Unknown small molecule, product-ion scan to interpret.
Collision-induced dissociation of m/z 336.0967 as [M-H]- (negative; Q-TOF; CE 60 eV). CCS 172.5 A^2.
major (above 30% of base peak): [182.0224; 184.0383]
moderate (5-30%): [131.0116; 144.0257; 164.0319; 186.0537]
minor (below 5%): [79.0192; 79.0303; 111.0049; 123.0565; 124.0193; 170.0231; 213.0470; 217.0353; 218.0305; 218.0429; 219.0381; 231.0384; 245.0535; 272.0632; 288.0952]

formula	C16H14F3N3O2
smiles	Cc1n[nH]c(=O)c(C(=O)N2CCCc3c2cc(F)c(F)c3F)c1C
